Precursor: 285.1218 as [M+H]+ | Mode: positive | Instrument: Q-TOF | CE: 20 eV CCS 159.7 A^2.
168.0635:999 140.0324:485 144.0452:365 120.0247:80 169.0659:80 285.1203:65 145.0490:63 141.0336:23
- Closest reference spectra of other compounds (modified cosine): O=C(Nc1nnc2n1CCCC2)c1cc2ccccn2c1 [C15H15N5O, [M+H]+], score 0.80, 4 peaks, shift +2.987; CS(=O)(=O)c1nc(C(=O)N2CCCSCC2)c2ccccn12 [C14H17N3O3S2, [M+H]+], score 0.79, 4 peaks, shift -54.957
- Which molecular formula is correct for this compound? C14H15F3N2O
- Inferred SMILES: CCN(CCC(F)(F)F)C(=O)c1cc2ccccc2[nH]1
- Compound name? N-ethyl-N-(3,3,3-trifluoropropyl)-1H-indole-2-carboxamide
